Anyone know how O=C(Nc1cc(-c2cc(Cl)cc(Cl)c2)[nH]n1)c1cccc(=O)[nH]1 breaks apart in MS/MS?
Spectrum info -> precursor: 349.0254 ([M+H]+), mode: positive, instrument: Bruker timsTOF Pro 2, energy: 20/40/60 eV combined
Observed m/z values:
66.034; 5 = C4H4N+
75.011; 4 = C5HN+
94.030; 100
122.025; 32
140.008; 5
239.078; 4
349.026; 9
CCS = 184.7
